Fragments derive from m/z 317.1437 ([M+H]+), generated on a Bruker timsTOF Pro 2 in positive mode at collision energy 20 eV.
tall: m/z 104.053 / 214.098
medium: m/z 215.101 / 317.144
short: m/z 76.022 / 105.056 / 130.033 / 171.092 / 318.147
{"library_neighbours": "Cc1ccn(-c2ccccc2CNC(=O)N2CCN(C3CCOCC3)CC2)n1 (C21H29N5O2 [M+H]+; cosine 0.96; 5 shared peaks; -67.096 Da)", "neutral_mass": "316.1358", "candidate_formulas": "C16H20N4OS (+2.0 ppm), C11H20F4N4S (+6.1 ppm), C15H24O5S (+6.3 ppm), C18H21ClN2O (+6.9 ppm), C9H17FN10S (+6.9 ppm); 43 CHNOPSFCl formulas within 10 ppm", "formula": "C16H20N4OS", "smiles": "O=C(NCCc1ccc(-n2cccn2)cc1)N1CCSCC1"}
